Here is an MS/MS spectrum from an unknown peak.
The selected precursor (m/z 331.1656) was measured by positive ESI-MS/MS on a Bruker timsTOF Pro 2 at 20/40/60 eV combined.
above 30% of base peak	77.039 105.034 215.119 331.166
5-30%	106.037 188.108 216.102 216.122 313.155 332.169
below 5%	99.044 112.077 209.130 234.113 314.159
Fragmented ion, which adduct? [M+H]+. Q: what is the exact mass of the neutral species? 330.1580. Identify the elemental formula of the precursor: C18H23N2O4+. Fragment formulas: 313.155 C18H21N2O3+; 216.102 C13H14NO2+; 215.119 C13H15N2O+; 105.034 C7H5O+; 77.039 C6H5+. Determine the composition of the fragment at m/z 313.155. C18H21N2O3+. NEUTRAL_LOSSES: H2O (water) to 313.155. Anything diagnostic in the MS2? 105.034 = benzoyl, 77.039 = phenyl. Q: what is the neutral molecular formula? C18H22N2O4. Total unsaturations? 9. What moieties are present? carboxylic acid, amide, benzene ring, piperidine. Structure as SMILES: O=C(NCC1(C(=O)O)CC1)C1CCN(C(=O)c2ccccc2)CC1.
